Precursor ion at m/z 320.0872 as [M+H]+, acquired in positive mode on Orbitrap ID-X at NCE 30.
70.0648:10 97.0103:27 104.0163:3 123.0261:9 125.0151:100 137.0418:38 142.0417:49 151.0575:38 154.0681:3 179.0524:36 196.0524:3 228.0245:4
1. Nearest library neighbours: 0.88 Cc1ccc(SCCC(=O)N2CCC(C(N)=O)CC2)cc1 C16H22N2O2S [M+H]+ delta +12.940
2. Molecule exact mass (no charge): 319.0798
3. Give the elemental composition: C17H18ClNOS
4. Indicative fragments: 125.0151 = chlorobenzyl
5. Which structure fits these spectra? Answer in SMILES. Cc1ccc(SCCC(=O)NCc2ccccc2Cl)cc1
